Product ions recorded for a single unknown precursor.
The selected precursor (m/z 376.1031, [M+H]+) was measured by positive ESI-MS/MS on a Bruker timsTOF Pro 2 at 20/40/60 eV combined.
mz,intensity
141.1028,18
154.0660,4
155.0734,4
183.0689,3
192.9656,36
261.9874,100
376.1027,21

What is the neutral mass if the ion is [M+H]+? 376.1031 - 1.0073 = 375.0958 Da.
The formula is C18H22BrN3O (+3.2 ppm, RDBE 9).
Main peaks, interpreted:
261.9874 C12H9BrNO+, loss of C6H14N2
155.0734 C11H9N+, loss of C7H14BrN2O
154.0660 C11H8N+, loss of C7H15BrN2O
141.1028 C7H13N2O+, loss of C11H10BrN
The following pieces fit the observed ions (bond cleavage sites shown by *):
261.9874 *C(=O)c1ccc(-c2cccc(Br)c2)n1C
155.0734 *c1cccc(-c2ccc(*)n2C)c1
154.0660 *c1cccc(-c2ccc(*)n2C)c1
141.1028 *C(=O)N1CCC(CNC)C1
The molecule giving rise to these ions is C1(CNC)CCN(C(=O)c2ccc(-c3cccc(Br)c3)n2C)C1 (C18H22BrN3O).
Configuration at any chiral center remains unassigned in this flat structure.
